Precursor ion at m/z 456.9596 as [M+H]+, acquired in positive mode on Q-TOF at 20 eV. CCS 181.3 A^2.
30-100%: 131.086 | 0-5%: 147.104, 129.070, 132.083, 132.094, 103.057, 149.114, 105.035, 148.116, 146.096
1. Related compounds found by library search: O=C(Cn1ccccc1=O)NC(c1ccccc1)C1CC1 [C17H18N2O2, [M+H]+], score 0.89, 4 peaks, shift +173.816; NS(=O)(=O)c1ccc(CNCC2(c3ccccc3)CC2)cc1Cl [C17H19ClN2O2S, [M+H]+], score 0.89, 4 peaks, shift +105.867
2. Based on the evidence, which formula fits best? C17H14BrClN2O4S
3. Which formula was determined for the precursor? C17H15BrClN2O4S+
4. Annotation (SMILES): O=c1[nH]c2cc(Br)c(S(=O)(=O)NCC3(c4ccccc4)CC3)c(Cl)c2o1
